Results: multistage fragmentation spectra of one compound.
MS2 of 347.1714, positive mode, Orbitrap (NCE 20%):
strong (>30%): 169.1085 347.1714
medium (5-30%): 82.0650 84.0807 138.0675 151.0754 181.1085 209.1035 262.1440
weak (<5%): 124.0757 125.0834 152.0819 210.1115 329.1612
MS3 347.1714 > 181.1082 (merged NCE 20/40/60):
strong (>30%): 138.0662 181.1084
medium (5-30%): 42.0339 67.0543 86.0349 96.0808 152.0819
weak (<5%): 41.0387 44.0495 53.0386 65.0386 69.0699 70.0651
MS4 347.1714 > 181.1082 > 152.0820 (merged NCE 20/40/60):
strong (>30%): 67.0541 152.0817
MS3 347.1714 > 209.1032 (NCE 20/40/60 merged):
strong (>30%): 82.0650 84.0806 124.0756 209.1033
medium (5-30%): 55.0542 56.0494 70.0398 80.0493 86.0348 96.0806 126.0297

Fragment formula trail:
C17H23N4O4+ -(C9H10O3)-> C8H13N4O+ -(CH3N)-> C7H10N3O+
C17H23N4O4+ -(C8H10O2)-> C9H13N4O2+
1. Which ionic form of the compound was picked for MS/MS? [M+H]+
2. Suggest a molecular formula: C17H22N4O4
3. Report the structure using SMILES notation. c1n[nH]c(=O)n1C1CCN(C(=O)COc2ccc(OCC)cc2)CC1
